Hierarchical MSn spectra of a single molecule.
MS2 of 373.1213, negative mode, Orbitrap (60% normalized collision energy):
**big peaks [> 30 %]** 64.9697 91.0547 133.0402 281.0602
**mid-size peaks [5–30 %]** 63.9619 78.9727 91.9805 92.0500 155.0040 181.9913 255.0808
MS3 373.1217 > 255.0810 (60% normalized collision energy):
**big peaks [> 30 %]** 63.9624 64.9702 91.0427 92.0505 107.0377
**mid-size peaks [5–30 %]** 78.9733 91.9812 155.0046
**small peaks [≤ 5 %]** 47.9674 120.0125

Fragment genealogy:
C19H21N2O4S- -(C8H6O)-> C11H15N2O3S-
Q: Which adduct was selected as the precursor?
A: [M-H]-
Q: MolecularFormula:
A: C19H22N2O4S
Q: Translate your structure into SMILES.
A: O=C(Cc1ccccc1)Nc1ccc(S(=O)(=O)NCC2CCCO2)cc1
